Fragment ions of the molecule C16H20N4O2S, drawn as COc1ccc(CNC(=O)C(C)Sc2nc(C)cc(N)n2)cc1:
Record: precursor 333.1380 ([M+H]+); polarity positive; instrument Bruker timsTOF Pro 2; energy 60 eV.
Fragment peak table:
mz                RelativeIntensity ion
168.0599          218               C7H10N3S+
142.0439          33                C5H8N3S+
125.0172          48                C5H5N2S+
121.0652          1000              C8H9O+
109.0763          282
108.0559          112               C5H6N3+
106.0414          52                C5H4N3+
92.0497           21                C6H6N+
91.0543           190               C7H7+
86.0060           70                C3H4NS+
83.0604           73
82.0650           38
78.0463           167               C6H6+
77.0387           232               C6H5+
67.0290           47
Ion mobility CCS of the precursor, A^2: 183.5
